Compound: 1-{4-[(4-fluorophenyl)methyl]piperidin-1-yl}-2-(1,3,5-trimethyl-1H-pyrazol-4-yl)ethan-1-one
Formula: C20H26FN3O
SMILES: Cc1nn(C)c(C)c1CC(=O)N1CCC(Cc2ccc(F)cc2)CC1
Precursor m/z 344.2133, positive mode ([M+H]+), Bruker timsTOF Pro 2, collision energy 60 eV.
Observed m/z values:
BEGIN PEAKS
82.0656, 14 "C5H8N+"
109.0453, 10 "C7H6F+"
109.0767, 3
123.0923, 100
151.0871, 5 "C8H11N2O+"
END PEAKS
